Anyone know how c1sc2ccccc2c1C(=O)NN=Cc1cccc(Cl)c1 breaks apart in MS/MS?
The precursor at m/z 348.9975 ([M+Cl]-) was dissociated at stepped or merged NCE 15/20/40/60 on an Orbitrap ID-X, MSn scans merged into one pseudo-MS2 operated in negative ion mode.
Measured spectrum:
strong (>30%): 41.9983 133.0117 158.0068 313.0208
medium (5-30%): 81.9757 174.0019 176.0175 201.0127 285.0147
weak (<5%): 56.9803 111.0007 150.9956 285.0257
